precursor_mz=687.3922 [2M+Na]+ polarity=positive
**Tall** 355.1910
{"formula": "C18H25FN4O", "instrument": "Bruker timsTOF Pro 2", "collision_energy": "20 eV", "ccs": "270.6"}
